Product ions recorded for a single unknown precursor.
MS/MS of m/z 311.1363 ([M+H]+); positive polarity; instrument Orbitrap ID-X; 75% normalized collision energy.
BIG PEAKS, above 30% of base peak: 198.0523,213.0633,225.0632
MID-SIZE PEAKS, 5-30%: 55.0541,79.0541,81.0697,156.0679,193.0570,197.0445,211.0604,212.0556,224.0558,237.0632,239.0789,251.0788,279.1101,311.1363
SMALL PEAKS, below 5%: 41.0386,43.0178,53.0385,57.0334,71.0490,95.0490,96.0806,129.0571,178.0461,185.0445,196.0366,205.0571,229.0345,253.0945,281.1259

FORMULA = C16H17F3N2O
NAME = {1-[7-(trifluoromethyl)quinolin-4-yl]piperidin-3-yl}methanol
SMILES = OCC1CCCN(c2ccnc3cc(C(F)(F)F)ccc23)C1
